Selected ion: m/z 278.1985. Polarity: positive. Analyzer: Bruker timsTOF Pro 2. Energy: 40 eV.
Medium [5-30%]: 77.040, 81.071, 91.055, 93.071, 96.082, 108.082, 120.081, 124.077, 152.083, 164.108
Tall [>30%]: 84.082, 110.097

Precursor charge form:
[M+H]+
Which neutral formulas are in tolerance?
C11H24FN5O2 (-0.6 ppm), C13H28ClN3O (-3.1 ppm), C14H23N5O (+3.5 ppm), C13H27NO5 (+8.3 ppm), C11H27N5OS (-8.7 ppm); 7 CHNOPSFCl formulas within 10 ppm
Write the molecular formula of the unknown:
C14H23N5O
Formula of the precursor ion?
C14H24N5O+
Which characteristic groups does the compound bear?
amide; primary amine; pyrrolidine
Give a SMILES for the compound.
CCc1c(C(=O)N2CC3CCCC3(N)C2)nnn1CC
